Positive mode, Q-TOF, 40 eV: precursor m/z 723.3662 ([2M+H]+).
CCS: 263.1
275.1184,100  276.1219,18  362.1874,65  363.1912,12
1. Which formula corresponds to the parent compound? C22H23N3O2
2. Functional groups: amide; aniline nitrogen; benzene ring; pyridine; morpholine
3. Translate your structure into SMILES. Cc1cc(C(=O)N2CCOCC2)ccc1NCc1cnc2ccccc2c1
